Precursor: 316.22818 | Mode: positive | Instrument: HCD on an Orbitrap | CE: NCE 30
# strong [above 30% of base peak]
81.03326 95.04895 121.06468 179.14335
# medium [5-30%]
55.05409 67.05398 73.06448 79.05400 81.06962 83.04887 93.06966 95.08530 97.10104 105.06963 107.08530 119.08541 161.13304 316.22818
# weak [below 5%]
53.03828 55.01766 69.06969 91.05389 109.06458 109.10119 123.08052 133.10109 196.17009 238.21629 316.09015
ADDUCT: [M+H]+
FRAGMENTS: 179.14335 C12H19O+, 121.06468 C8H9O+, 97.10104 C7H13+, 95.08530 C7H11+, 95.04895 C6H7O+, 81.03326 C5H5O+, 79.05400 C6H7+, 55.05409 C4H7+
FORMULA: C20H29NO2
RDBE: 7
NP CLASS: Alkaloids / Peptide alkaloids / Simple amide alkaloids
GROUPS: amide; phenol; benzene ring
NAME: (2E,4E)-N-[2-(4-hydroxyphenyl)ethyl]dodeca-2,4-dienamide
SMILES: CCCCCCCC=CC=CC(=O)NCCc1ccc(O)cc1
